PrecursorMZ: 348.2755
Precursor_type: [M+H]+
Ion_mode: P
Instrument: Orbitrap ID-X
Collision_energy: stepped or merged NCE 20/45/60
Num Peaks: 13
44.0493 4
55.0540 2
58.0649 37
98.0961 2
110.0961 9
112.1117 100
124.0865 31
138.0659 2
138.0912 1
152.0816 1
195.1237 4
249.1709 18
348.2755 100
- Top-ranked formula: C19H33N5O
- Which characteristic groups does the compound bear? amide, tertiary amine, piperidine, pyrazole
- Write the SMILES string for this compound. Cc1cc(NC(=O)CN2CCCC(CN3CCCCCC3)C2)n(C)n1
